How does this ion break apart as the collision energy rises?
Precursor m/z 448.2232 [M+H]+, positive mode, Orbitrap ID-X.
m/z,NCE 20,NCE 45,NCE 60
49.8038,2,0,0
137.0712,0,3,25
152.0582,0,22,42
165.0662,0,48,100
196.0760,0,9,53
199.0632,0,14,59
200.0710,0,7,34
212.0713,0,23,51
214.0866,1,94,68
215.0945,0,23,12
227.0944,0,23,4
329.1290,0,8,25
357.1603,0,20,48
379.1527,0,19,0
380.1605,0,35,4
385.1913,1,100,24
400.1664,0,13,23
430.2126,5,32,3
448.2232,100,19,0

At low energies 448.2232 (C26H30N3O4+) dominates the spectrum; 165.0662 (C8H9N2O2+) does so at high energies.
For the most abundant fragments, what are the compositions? 430.2126 C26H28N3O3+; 400.1664 C24H22N3O3+; 385.1913 C25H25N2O2+; 380.1605 C21H22N3O4+; 379.1527 C21H21N3O4+; 357.1603 C23H21N2O2+; 329.1290 C21H17N2O2+; 227.0944 C14H13NO2+
Proposed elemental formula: C26H29N3O4
In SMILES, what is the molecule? CC1(C)C=Cc2c(ccc3c2N=C2C3(O)CC34NC(=O)C5(CCCN5C3=O)CC4C2(C)C)O1
Identify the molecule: Taichunamide H
